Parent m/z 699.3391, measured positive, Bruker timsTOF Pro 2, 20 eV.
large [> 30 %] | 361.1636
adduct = [2M+Na]+
neutral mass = 338.1743
formula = C19H22N4O2
fragments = 361.1636 C19H22N4NaO2+
